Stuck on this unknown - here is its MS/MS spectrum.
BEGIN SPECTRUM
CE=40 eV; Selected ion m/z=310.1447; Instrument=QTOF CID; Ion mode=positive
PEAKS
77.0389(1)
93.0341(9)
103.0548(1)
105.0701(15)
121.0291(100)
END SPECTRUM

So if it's [M+H-NH3]+, the molecule itself is 310.1447 + 16.0193 = 326.1640 Da.
We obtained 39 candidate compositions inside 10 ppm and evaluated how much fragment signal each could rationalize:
C16H23FN2O4 -0.7 ppm, 100%
C12H22N8OS +0.7 ppm, 100%
C19H22N2O3 +2.9 ppm, 100%
C9H20F2N8O3 +4.1 ppm, 100%
C14H23ClN6O +5.5 ppm, 100%
Equal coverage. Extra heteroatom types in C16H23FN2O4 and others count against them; C19H22N2O3 stands (+2.9 ppm, RDBE 10).
My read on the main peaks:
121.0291 C7H5O2+, loss of C12H15NO
105.0701 C8H9+, loss of C11H11NO3
93.0341 C6H5O+, loss of C13H15NO2
It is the C19H22N2O3 compound drawn as CC(Oc1ccc(C(=O)NC(C)(C)C(N)=O)cc1)c1ccccc1.
